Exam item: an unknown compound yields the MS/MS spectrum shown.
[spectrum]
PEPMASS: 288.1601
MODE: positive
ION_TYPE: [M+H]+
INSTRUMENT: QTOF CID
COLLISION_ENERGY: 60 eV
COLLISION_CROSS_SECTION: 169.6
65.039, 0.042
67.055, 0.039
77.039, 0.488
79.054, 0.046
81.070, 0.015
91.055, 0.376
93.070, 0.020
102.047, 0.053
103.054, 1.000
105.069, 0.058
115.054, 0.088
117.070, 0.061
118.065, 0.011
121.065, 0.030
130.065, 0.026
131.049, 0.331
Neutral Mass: 287.1521
Fragments: 131.049 C9H7O+; 115.054 C9H7+; 103.054 C8H7+; 91.055 C7H7+; 77.039 C6H5+
Formula: C17H21NO3
Smiles: c1cc(CCNC(=O)CC2C=CCC2)ccc1C(=O)OC
